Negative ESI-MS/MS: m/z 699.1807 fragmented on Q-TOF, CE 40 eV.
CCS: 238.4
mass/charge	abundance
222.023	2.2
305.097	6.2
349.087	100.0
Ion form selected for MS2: [2M-H]-. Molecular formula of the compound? C16H18N2O5S. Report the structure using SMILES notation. COc1ccc(S(=O)(=O)N2CCC(C(=O)O)CC2)c2ncccc12.
